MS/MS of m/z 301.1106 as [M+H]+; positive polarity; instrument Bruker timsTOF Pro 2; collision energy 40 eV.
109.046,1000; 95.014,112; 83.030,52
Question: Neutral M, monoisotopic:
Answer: 300.1023
Question: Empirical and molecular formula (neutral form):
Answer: C15H13FN4O2
Question: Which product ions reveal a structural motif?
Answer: 109.046 = fluorobenzyl
Question: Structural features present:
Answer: amide, benzene ring, furan, aryl fluoride
Question: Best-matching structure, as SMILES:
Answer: Cc1c(NC(=O)c2ccoc2)nnn1Cc1ccccc1F
